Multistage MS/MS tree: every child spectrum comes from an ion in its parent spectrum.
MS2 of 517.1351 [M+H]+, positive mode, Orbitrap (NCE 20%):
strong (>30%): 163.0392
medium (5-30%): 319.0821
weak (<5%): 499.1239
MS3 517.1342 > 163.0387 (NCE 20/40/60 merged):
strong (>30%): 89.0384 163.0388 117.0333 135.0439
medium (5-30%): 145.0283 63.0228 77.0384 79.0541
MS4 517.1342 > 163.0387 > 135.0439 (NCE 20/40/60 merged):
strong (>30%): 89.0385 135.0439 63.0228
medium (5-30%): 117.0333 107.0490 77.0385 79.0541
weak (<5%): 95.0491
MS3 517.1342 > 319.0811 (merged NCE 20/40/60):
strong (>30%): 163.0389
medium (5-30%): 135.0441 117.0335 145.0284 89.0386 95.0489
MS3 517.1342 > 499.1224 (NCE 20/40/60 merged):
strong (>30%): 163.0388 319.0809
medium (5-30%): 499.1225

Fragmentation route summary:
C25H25O12+ -(C16H18O9)-> C9H7O3+ -(CO)-> C8H7O2+
C25H25O12+ -(C9H10O5)-> C16H15O7+
C25H25O12+ -(H2O)-> C25H23O11+
- What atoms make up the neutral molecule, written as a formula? C25H24O12
- Biosynthetic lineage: Shikimates and Phenylpropanoids / Phenylpropanoids (C6-C3) / Cinnamic acids and derivatives
- Propose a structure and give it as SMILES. O=C(C=Cc1ccc(O)c(O)c1)OC1CC(O)(C(=O)O)CC(OC(=O)C=Cc2ccc(O)c(O)c2)C1O
- Assigned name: Dicaffeoylquinic acid
- Which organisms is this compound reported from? Ipomoea batatas, Solidago canadensis, Pyrus communis and 44 more
